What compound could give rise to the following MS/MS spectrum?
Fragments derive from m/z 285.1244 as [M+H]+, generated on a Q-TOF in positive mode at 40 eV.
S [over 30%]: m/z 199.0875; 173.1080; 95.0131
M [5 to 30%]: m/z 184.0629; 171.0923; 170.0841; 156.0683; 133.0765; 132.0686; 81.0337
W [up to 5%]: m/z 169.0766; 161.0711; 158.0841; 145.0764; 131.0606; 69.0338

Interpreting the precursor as [M+H]+ gives M = 285.1244 - 1.0073, i.e. 284.1171 Da.
Got 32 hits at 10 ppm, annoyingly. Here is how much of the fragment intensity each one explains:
C16H16N2O3 +3.6 ppm, 100%
C10H17N6O2P +7.3 ppm, 98%
C9H13FN8O2 +9.1 ppm, 98%
Formula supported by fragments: C16H16N2O3, +3.6 ppm, RDBE 10.
Product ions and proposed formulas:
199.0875 C12H11N2O+, loss of C4H6O2
173.1080 C11H13N2+, loss of C5H4O3
171.0923 C11H11N2+, loss of C5H6O3
156.0683 C10H8N2+, loss of C6H9O3
133.0765 C8H9N2+, loss of C8H8O3
95.0131 C5H3O2+, loss of C11H14N2O
81.0337 C5H5O+, loss of C11H12N2O2
Fragment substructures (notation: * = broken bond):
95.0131 *C(=O)c1ccco1
Note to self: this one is CC1CN(C(=O)c2ccco2)c2ccccc2N(C)C1=O, C16H16N2O3.
